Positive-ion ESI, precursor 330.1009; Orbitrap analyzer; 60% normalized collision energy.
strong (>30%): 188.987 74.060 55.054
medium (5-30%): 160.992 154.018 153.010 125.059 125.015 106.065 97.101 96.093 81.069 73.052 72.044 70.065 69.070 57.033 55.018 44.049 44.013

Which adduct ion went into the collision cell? [M+H]+
What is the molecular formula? C16H21Cl2NO2
Tentative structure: CC(Oc1ccc(Cl)cc1Cl)C(=O)NC1CCCCC1C
Which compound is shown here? 2-(2,4-dichlorophenoxy)-N-(2-methylcyclohexyl)propanamide
